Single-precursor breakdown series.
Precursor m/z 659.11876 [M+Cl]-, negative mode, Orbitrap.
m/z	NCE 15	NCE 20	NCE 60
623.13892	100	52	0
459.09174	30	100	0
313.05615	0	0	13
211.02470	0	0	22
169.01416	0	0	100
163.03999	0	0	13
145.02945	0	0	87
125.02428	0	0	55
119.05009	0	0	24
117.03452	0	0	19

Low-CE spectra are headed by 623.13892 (C31H27O14-); high-CE spectra are headed by 169.01416 (C7H5O5-).
Question: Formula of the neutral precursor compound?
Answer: C31H28O14
Question: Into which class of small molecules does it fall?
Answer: Tannins
Question: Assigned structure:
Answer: O=C(C=Cc1ccc(O)cc1)OCC1OC(OC(=O)c2cc(O)c(O)c(O)c2)C(OC(=O)C=Cc2ccc(O)cc2)C(O)C1O
